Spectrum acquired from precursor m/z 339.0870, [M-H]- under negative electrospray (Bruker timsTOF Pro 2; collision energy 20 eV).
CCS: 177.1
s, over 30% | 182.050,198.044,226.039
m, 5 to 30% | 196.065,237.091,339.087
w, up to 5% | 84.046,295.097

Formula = C14H17ClN4O4
Smiles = C1COCC(C(=O)O)N1C(=O)c1nc(N2CCCC2)ncc1Cl
